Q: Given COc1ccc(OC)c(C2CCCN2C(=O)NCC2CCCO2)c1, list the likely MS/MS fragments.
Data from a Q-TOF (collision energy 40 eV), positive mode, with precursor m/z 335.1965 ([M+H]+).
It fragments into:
dominant [>30%]: 85.0661 [C5H9O+]	102.0925 [C5H12NO+]	121.0658 [C8H9O+]	151.0765 [C9H11O2+]	165.0557	191.1073 [C12H15O2+]	234.1136 [C13H16NO3+]
intermediate [5-30%]: 91.0552 [C7H7+]	123.0814 [C8H11O+]	137.0605 [C8H9O2+]	149.0605 [C9H9O2+]	159.0811 [C11H11O+]	160.0889 [C11H12O+]	161.0608 [C10H9O2+]	163.0761 [C10H11O2+]	176.0834 [C11H12O2+]	189.0918 [C12H13O2+]	190.0630	205.0867 [C12H13O3+]	206.1180 [C12H16NO2+]
